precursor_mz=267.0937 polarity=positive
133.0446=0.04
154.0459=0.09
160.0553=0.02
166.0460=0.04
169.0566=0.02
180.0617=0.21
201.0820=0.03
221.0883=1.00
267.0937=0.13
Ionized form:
[M+H]+
What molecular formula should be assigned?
C13H12F2N2O2
Canonical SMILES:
Cc1nn(-c2ccc(F)cc2F)c(C)c1CC(=O)O
Instrument:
Orbitrap ID-X
Which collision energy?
NCE 45%
